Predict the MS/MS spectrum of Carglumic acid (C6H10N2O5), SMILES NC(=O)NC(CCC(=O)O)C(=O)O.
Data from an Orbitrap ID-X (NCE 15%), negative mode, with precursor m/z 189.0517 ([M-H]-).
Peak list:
| m/z | rel. int. |
|---|---|
| 102.056 | 39 |
| 128.035 | 187 |
| 146.045 | 999 |
| 189.051 | 40 |
